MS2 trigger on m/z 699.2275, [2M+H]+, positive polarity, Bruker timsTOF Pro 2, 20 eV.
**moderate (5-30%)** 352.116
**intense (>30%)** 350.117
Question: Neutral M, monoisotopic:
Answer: 349.1096
Question: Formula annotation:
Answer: C16H19N3O4S
